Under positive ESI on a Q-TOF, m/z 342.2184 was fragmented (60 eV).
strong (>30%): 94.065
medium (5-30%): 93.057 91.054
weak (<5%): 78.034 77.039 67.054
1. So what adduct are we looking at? [M+H]+
2. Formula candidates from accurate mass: C20H27N3O2 (+2.3 ppm), C12H31N5O4S (+4.2 ppm), C13H32FN5S2 (+8.2 ppm); 29 CHNOPSFCl formulas within 10 ppm
3. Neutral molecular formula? C20H27N3O2
4. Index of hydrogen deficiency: 9
5. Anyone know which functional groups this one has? amide; alcohol; tertiary amine; benzene ring; piperidine
6. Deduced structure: C(=O)(CC1(O)CCCN(Cc2ccccc2)C1)NCc1cccn1C
